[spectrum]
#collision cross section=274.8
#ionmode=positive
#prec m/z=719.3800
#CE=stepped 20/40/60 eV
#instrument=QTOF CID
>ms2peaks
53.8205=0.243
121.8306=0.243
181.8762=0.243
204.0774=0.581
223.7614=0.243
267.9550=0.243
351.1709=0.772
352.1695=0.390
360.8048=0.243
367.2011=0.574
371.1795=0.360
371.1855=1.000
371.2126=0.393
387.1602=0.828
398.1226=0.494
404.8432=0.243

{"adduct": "[2M+Na]+", "formula": "C21H24N4O", "groups": "amide; benzene ring", "smiles": "CC(C)(C)C(NC(=O)Cn1cnc(-c2ccccc2)n1)c1ccccc1"}
